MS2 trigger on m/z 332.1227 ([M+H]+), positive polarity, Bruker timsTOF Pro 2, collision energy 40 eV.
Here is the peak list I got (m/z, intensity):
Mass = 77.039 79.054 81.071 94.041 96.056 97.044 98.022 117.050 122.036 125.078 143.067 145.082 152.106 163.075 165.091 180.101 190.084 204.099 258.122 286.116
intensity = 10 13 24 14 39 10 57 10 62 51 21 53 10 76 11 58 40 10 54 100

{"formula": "C14H16F3N3O3", "smiles": "O=C(O)c1cnc(C(=O)NC(C2CCCCC2)C(F)(F)F)cn1"}
